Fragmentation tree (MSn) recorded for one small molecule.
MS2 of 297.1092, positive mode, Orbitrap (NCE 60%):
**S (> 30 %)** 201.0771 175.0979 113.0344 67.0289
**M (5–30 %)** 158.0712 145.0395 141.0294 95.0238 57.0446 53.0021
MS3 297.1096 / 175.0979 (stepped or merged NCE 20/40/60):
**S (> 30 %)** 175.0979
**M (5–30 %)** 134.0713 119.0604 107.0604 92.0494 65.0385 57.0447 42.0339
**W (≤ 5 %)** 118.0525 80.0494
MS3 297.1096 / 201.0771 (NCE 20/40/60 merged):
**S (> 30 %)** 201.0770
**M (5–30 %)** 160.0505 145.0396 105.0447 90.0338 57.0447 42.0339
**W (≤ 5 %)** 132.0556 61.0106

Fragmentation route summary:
C14H13N6O2+, minus C5H2N2O2 gives C9H11N4+
C14H13N6O2+, minus C4H4N2O gives C10H9N4O+
Which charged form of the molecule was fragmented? [M+H]+. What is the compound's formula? C14H12N6O2. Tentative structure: Cc1nc(-c2cccc(NC(=O)c3ccc(=O)[nH]n3)c2)n[nH]1.
